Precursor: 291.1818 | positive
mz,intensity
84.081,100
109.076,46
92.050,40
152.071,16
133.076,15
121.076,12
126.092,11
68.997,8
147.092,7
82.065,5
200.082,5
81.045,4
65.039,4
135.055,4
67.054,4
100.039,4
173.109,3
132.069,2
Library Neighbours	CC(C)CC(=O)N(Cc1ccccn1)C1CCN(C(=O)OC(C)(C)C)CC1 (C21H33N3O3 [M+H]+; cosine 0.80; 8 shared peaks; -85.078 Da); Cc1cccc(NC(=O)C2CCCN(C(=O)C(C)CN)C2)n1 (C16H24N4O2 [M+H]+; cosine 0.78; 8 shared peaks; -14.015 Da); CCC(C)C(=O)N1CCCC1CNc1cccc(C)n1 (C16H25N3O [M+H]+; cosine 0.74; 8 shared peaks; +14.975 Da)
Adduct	[M+H]+
Neutral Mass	290.1743
Formula	C15H22N4O2
Precursor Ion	C15H23N4O2+
Fragments	152.071 C8H10NO2+; 133.076 C8H9N2+; 126.092 C7H12NO+; 121.076 C7H9N2+; 109.076 C6H9N2+; 92.050 C6H6N+; 84.081 C5H10N+; 68.997 C3HO2+
Rdbe	7
Smiles	CNC(=O)CC(=O)N1CCCC1CNc1cccc(C)n1
Instrument	Bruker timsTOF Pro 2
Collision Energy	60 eV
Ccs	165.6
